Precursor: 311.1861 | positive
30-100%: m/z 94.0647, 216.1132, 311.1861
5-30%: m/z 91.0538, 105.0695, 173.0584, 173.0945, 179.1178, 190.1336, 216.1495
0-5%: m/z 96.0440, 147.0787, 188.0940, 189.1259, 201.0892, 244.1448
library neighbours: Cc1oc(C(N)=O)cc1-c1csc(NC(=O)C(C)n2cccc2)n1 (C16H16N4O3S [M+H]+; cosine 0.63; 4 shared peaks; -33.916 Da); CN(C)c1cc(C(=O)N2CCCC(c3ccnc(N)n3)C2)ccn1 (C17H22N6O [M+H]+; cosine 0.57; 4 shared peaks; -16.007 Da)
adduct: [M+H]+
formula: C18H22N4O
fragments: 216.1132 C12H14N3O+, 190.1336 C11H16N3+, 94.0647 C6H8N+
smiles: c1(NC(=O)C(C)n2cccc2)ccc2nc(CC(C)C)[nH]c2c1
instrument: Orbitrap ID-X
collision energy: NCE 20/45/60 merged
